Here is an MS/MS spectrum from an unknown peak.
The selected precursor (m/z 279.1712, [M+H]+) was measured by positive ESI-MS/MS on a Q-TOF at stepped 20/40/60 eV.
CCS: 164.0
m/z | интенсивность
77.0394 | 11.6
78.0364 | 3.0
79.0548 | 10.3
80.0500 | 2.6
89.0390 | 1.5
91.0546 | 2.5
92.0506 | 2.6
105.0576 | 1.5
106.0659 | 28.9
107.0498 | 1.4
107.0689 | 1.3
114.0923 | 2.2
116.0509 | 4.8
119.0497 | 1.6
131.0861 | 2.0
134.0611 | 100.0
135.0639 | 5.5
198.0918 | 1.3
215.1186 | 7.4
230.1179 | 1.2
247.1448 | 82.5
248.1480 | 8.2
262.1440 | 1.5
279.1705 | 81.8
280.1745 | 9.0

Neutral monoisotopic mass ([M+H]+): 279.1712 - 1.0073 = 278.1639 Da
Got 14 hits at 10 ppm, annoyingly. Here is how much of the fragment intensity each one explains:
C8H22N8OS +0.7 ppm, 36%
C15H22N2O3 +3.2 ppm, 87%
C13H19FN6 -5.7 ppm, 61%
C9H23N6O2P +6.9 ppm, 40%
C8H19FN8O2 +8.7 ppm, 38%
In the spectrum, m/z 247.1448 is attributed to C14H19N2O2+ from C15H22N2O3, which C13H19FN6 cannot reproduce.
Formula C15H22N2O3 matches the most product ion signal (+3.2 ppm, 6 rings plus double bonds).
Formulas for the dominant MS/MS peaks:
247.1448 C14H19N2O2+, loss of methanol (CH4O)
134.0611 C8H8NO+, loss of C7H15NO2
106.0659 C7H8N+, loss of C8H15NO3
79.0548 C6H7+, loss of C9H16N2O3
77.0394 C6H5+, loss of C9H18N2O3; phenyl
Annotated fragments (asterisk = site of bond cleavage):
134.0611 *Cc1cccc(C(N)=O)c1
79.0548 *c1cccc(*)c1
77.0394 *c1cccc(*)c1
Formula C15H22N2O3 - structure COCC1CC(OC)CN1Cc1cccc(C(N)=O)c1.
